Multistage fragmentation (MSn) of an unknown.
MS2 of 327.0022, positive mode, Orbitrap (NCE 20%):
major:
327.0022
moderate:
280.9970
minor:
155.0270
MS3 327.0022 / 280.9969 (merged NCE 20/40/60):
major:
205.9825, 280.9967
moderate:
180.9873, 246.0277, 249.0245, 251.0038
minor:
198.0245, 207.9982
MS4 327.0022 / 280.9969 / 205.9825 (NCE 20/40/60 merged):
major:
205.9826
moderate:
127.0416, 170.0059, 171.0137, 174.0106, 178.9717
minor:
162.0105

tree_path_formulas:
C13H12ClN2O2S2+, minus CH2O2 gives C12H10ClN2S2+, minus C2H5NS gives C10H5ClNS+
adduct	[M+H]+
formula	C13H11ClN2O2S2
name	[4-[(4-chlorophenyl)sulfanyl]-2-(methylsulfanyl)-5-pyrimidinyl]acetic acid
smiles	CSc1ncc(CC(=O)O)c(Sc2ccc(Cl)cc2)n1
